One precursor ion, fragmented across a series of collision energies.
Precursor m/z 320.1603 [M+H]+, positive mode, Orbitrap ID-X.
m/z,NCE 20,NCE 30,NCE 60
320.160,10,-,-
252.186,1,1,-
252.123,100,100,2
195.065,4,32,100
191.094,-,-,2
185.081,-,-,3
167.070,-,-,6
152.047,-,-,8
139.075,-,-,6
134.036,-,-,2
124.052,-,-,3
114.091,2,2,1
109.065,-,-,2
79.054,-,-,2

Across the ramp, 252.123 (C13H18NO4+) is the base peak at the low end and 195.065 (C10H11O4+) at the high end.
{"formula": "C16H21N3O4", "smiles": "COc1cc(C(=O)NCCCn2ccnc2)cc(OC)c1OC"}
